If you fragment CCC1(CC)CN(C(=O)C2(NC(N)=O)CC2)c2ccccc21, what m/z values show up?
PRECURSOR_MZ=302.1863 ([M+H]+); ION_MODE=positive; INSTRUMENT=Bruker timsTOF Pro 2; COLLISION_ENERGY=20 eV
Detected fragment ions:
84.045 2
99.056 8
106.066 3
127.051 25
176.144 100
242.155 2
259.181 22
285.160 11
302.186 3
